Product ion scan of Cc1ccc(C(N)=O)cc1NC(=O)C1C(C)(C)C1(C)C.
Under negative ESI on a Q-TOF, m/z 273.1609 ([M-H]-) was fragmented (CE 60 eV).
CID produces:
ions:
  104.0518: 6  # C7H6N-
  106.0674: 6  # C7H8N-
  116.0509: 6  # C8H6N-
  131.0615: 15  # C8H7N2-
  132.0454: 20  # C8H6NO-
  149.0728: 100  # C8H9N2O-
  175.0521: 5  # C9H7N2O2-
